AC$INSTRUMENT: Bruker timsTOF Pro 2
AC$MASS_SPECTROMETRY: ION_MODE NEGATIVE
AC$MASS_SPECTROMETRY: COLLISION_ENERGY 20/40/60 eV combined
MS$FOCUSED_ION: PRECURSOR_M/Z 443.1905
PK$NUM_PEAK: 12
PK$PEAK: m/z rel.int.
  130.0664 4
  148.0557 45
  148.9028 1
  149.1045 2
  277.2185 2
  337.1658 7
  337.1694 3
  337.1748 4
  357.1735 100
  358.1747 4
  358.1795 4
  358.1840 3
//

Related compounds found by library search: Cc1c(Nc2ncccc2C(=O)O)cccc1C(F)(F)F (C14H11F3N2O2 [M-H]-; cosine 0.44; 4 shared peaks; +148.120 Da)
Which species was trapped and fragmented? [M+HCOO]-
Enter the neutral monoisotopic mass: 398.1930
Which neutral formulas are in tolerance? C14H26ClF3N8 (+0.5 ppm), C19H25F3N4O2 (-1.7 ppm), C22H32F2S2 (+2.4 ppm), C18H32F2O5S (-3.9 ppm), C12H28FN8O4P (-8.1 ppm); 88 CHNOPSFCl formulas within 10 ppm
What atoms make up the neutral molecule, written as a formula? C19H25F3N4O2
Write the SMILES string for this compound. O=C(NCc1ccccc1CC(F)(F)F)N1CCC(N2CCCNC2=O)CC1
